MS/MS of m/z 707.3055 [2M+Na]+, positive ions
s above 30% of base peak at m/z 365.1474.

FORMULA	C19H22N2O4
INSTRUMENT	Bruker timsTOF Pro 2
COLLISION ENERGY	40 eV
CCS	267.1
